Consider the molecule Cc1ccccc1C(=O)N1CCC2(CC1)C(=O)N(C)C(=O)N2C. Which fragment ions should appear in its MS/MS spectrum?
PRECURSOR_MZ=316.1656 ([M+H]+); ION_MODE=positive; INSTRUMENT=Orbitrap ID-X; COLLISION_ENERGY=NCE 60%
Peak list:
mz,intensity
65.038,2
91.054,59
107.049,3
109.065,19
119.049,100
119.060,13
